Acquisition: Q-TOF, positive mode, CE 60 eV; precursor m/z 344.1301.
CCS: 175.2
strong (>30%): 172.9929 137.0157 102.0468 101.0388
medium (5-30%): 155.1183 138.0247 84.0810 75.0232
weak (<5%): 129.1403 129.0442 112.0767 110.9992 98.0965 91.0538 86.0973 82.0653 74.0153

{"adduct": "[M+H]+", "formula": "C16H23Cl2N3O", "smiles": "CC(NC(=O)N1CCC(CN(C)C)C1)c1ccc(Cl)cc1Cl", "name": "N-[1-(2,4-dichlorophenyl)ethyl]-3-[(dimethylamino)methyl]pyrrolidine-1-carboxamide"}
